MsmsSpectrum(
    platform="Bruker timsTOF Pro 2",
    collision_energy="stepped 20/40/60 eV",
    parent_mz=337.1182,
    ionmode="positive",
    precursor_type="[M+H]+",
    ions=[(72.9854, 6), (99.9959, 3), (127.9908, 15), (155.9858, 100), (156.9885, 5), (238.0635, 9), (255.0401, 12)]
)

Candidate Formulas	C14H17ClN6O2 (+2.3 ppm), C16H17FN2O5 (-3.6 ppm), C19H19ClF2O (+5.0 ppm), C13H24ClF3O2S (-8.4 ppm), C14H19ClF6 (+8.9 ppm); 83 CHNOPSFCl formulas within 10 ppm
Formula	C14H17ClN6O2
Precursor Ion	C14H18ClN6O2+
Fragments	255.0401 C8H8ClN6O2+, 155.9858 C6H3ClNO2+, 127.9908 C5H3ClNO+
Smiles	O=C(NCc1nnn[nH]1)c1cnc(OC2CCCCC2)c(Cl)c1
